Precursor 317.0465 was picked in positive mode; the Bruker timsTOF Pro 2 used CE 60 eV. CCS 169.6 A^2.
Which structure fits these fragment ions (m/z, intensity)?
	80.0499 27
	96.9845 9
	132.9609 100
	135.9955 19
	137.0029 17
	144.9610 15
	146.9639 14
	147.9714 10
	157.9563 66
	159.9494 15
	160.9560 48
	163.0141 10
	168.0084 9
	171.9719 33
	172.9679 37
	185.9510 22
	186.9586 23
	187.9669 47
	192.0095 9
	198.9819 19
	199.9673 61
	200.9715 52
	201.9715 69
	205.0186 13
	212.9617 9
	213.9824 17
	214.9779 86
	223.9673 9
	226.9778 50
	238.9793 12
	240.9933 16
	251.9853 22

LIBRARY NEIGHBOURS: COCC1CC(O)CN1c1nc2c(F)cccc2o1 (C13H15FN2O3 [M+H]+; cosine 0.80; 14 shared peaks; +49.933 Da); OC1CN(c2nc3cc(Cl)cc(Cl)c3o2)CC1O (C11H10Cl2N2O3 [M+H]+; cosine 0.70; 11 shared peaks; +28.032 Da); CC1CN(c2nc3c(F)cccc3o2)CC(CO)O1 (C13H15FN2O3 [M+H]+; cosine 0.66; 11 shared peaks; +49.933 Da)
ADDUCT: [M+H]+
CANDIDATE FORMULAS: C16H9FO6 (+2.9 ppm), C13H14Cl2N2O3 (+3.4 ppm), C7H14ClF4N2O3P (+8.1 ppm); 86 CHNOPSFCl formulas within 10 ppm
FORMULA: C13H14Cl2N2O3
SMILES: COC1CC(CO)N(c2nc3cc(Cl)cc(Cl)c3o2)C1
